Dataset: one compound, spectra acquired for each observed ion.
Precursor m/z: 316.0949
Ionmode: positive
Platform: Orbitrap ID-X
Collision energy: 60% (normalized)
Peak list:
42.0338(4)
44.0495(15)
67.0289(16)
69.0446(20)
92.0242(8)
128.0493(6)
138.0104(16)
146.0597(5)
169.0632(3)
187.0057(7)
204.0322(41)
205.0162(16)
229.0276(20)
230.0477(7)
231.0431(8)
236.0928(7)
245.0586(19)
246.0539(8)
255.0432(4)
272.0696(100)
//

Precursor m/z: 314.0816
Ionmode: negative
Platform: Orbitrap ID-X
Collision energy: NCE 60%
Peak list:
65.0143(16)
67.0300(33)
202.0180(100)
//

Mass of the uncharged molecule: 315.0876 from 316.0949 as [M+H]+; 315.0889 from 314.0816 as [M-H]-.
1. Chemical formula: C15H14ClN5O
2. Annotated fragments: from the [M+H]+ precursor, 272.0696 C13H11ClN5+; 245.0586 C12H10ClN4+; 229.0276 C11H6ClN4+; 204.0322 C10H7ClN3+; 44.0495 C2H6N+
3. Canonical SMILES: N#Cc1c(N)nc(N2CCOCC2)nc1-c1ccc(Cl)cc1
